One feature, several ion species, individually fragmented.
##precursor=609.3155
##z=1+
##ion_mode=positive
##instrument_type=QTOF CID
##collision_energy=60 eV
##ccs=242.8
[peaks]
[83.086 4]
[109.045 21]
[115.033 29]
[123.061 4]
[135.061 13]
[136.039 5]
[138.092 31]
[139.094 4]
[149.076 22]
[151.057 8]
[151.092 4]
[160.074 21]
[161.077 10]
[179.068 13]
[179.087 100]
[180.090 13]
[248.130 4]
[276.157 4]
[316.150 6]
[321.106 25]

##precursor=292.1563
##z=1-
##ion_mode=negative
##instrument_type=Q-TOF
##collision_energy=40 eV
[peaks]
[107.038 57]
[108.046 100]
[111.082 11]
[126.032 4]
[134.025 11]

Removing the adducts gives 293.1631 from 609.3155 as [2M+Na]+; 293.1636 from 292.1563 as [M-H]-.
1. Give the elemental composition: C16H23NO4
2. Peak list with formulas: from the [M-H]- precursor, 134.025 C7H4NO2-, 126.032 C6H6O3-, 111.082 C7H11O-, 108.046 C6H6NO-, 107.038 C6H5NO-
3. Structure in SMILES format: C(C)C(CC)(CC(=O)Nc1ccccc1OCC)C(=O)O
